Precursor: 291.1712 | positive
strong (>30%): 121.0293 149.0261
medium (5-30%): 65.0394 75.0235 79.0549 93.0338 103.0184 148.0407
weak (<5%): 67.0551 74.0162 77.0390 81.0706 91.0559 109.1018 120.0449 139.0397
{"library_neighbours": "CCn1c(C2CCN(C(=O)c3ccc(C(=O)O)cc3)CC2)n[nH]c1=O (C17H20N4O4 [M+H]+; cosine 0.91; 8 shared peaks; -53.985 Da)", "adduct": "[M+H]+", "formula": "C16H22N2O3", "groups": "carboxylic acid; amide; primary amine; benzene ring", "smiles": "NCC(NC(=O)c1ccc(C(=O)O)cc1)C1CCCCC1", "instrument": "Bruker timsTOF Pro 2", "collision_energy": "60 eV", "ccs": "178.0"}
